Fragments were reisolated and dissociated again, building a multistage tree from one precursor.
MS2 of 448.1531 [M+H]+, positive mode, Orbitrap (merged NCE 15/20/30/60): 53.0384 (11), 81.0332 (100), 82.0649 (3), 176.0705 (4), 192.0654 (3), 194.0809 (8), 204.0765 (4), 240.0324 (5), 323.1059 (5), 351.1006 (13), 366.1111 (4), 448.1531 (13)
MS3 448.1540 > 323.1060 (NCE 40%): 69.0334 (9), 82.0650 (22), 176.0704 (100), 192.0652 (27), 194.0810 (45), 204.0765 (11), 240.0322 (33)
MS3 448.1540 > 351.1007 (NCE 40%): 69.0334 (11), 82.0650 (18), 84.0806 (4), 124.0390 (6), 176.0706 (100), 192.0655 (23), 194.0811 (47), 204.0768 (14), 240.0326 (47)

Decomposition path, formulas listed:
C21H26N3O6S+ -(C6H7NO2)-> C15H19N2O4S+
C21H26N3O6S+ -(C5H7NO)-> C16H19N2O5S+
Formula	C21H25N3O6S
Smiles	CCC1Oc2ccc(S(=O)(=O)N3CCC(C(=O)NCc4ccco4)CC3)cc2NC1=O
Name	1-[(2-ETHYL-3-OXO-3,4-DIHYDRO-2H-1,4-BENZOXAZIN-6-YL)SULFONYL]-N-[(FURAN-2-YL)METHYL]PIPERIDINE-4-CARBOXAMIDE
